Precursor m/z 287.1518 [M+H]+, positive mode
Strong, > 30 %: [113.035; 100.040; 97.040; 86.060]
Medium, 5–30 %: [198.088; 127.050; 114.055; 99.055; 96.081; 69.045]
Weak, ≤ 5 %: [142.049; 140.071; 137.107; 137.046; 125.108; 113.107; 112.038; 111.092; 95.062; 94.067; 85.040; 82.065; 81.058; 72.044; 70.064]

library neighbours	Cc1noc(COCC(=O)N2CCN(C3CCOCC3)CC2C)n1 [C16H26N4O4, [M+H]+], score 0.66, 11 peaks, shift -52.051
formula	C12H19FN4O3
fragments	113.035 C4H5N2O2+; 100.040 C4H6NO2+; 86.060 C4H8NO+
smiles	C1N(C(=O)COCc2nc(C)no2)CCNCC1(C)F
instrument	Bruker timsTOF Pro 2
collision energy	40 eV
ccs	159.9
